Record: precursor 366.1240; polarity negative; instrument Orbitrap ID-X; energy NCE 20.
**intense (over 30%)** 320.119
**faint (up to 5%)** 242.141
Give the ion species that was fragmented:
[M+HCOO]-
Which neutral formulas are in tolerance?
C14H19N5O2S (-0.5 ppm), C22H15N3 (-2.5 ppm), C13H23NO6S (+3.7 ppm), C11H20FN5O3S (-4.0 ppm), C16H20ClN3O2 (+4.3 ppm); 23 CHNOPSFCl formulas within 5 ppm
Molecular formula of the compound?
C14H19N5O2S
SMILES:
CS(=O)(=O)N1CCC(CNc2ncnc3cnccc23)CC1
